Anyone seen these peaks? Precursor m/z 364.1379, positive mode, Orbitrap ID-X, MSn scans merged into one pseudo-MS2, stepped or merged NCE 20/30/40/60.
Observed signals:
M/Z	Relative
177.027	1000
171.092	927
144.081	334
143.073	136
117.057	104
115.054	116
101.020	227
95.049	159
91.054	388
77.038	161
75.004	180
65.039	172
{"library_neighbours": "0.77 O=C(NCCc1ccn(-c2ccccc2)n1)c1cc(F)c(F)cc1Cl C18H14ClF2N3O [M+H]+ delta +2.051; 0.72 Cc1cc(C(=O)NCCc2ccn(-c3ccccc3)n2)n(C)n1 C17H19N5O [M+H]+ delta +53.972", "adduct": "[M+H]+", "formula": "C17H16F3N5O", "fragments": "177.027 C6H4F3N2O+, 171.092 C11H11N2+, 77.038 C6H5+", "smiles": "C(Cc1ccn(-c2ccccc2)n1)NC(=O)c1cn(C)nc1C(F)(F)F"}
